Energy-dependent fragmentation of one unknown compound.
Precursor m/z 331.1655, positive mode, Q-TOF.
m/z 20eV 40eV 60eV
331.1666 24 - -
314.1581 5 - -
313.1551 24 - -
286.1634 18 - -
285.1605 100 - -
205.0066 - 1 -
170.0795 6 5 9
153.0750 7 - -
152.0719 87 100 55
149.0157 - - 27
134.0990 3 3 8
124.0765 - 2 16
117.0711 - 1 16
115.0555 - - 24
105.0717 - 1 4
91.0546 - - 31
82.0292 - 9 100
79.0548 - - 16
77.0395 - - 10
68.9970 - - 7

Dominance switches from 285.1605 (C17H21N2O2+) to 82.0292 (C4H4NO+) across the collision energy range.
Give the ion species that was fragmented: [M+H]+. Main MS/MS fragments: 313.1551 C18H21N2O3+; 285.1605 C17H21N2O2+; 152.0719 C8H10NO2+; 124.0765 C7H10NO+; 117.0711 C9H9+; 115.0555 C9H7+; 91.0546 C7H7+; 82.0292 C4H4NO+. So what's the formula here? C18H22N2O4. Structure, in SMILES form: Cc1noc(C(C)C)c1C(=O)NCC(C)(C(=O)O)c1ccccc1.
